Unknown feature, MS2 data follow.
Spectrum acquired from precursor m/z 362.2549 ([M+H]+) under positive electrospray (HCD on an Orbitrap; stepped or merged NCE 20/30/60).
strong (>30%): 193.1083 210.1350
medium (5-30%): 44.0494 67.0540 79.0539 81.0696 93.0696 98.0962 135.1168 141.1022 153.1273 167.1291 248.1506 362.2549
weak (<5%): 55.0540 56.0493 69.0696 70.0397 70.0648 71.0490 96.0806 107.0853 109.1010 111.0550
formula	C19H31N5O2
smiles	O=C(NC1CCOC2(CCCCC2)C1)N1CCCC(Cn2ccnn2)C1
